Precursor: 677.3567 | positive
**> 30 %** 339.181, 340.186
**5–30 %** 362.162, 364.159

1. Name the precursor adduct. [2M+H]+
2. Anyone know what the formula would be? C19H22N4O2
3. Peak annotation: 339.181 C19H23N4O2+
4. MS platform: Bruker timsTOF Pro 2
5. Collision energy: 20/40/60 eV combined
6. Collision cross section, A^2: 243.0
